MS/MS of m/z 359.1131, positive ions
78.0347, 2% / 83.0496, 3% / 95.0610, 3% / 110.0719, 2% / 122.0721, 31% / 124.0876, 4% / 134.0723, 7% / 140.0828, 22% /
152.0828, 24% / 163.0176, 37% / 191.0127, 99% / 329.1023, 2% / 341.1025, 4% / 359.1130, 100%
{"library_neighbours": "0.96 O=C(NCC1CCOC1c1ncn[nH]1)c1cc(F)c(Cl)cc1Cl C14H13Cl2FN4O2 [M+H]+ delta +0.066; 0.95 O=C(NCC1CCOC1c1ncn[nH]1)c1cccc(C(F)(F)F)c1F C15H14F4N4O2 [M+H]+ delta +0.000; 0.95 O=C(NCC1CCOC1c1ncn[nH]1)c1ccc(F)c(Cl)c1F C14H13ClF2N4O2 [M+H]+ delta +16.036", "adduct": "[M+H]+", "formula": "C15H14F4N4O2", "fragments": "341.1025 C15H13F4N4O+, 83.0496 C5H7O+", "smiles": "c1n[nH]c(C2OCCC2CNC(=O)c2ccc(F)cc2C(F)(F)F)n1", "instrument": "Bruker timsTOF Pro 2", "collision_energy": "stepped 20/40/60 eV", "ccs": "172.3"}
